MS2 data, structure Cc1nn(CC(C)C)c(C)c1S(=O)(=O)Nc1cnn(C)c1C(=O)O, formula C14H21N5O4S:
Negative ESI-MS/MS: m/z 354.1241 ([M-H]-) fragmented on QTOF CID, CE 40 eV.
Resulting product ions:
215.086 100
151.124 82
310.134 50
158.015 14
295.110 10
94.053 5
266.070 4
171.023 3
CCS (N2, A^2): 182.8
